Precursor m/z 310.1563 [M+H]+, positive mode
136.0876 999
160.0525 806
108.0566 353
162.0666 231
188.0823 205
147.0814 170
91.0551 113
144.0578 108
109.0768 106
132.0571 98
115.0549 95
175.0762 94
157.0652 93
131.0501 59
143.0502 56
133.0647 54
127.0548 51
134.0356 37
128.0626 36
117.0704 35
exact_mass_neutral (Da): 309.1477
Write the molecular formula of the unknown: C18H19N3O2
Which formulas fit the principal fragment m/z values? 188.0823 C10H10N3O+, 162.0666 C8H8N3O+, 160.0525 C8H6N3O+, 147.0814 C10H11O+, 144.0578 C8H6N3+, 136.0876 C7H10N3+, 108.0566 C5H6N3+, 91.0551 C7H7+
Characteristic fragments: 91.0551 = benzyl/tropylium
Which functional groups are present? amide; methoxy; benzene ring; pyrimidine
SMILES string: COc1cccc(C2CC2C(=O)Nc2cnc(C3CC3)nc2)c1
Instrument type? Bruker timsTOF Pro 2
CE: 40 eV
Collision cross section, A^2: 188.0
